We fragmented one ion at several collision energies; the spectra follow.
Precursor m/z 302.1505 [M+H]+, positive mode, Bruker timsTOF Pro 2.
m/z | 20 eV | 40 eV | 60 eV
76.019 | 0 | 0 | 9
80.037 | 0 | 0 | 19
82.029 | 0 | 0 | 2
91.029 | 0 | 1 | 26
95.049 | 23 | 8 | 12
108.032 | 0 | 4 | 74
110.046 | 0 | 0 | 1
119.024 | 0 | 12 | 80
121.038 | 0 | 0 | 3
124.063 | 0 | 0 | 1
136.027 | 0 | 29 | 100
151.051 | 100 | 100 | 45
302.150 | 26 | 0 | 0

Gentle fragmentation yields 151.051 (C7H7N2O2+) as the main ion, while stronger fragmentation makes 136.027 (C6H4N2O2+) the main ion.
{"fragments": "151.051 C7H7N2O2+, 136.027 C6H4N2O2+, 119.024 C6H3N2O+, 108.032 C5H4N2O+, 95.049 C6H7O+, 91.029 C5H3N2+, 80.037 C4H4N2+", "formula": "C16H19N3O3", "smiles": "COc1ccc(NC(=O)N(Cc2ccc(C)o2)C2CC2)cn1"}
